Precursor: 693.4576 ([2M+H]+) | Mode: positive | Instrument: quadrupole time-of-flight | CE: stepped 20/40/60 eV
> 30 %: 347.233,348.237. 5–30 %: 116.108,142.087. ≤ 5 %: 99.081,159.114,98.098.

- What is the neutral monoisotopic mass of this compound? 346.2256
- What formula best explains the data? C20H30N2O3
- What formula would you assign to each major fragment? 347.233 C20H31N2O3+; 159.114 C7H15N2O2+; 142.087 C7H12NO2+; 116.108 C6H14NO+; 99.081 C6H11O+
- Resolved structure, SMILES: COc1cccc(C2(CNC(=O)N3CCC(CCO)C3)CCCC2)c1
